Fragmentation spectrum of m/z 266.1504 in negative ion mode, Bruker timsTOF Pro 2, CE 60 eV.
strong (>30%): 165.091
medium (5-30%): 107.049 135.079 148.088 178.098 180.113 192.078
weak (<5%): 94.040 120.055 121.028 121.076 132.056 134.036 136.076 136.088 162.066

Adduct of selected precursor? [M-H]-. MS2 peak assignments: 180.113 C9H14N3O-; 178.098 C9H12N3O-; 148.088 C8H10N3-. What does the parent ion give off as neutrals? C4H8O2 (C4H8O2) to 178.098. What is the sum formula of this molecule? C13H21N3O3. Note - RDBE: 5. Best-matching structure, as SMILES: CCOCC(=O)Nc1cc(C2CCCOC2)nn1C.
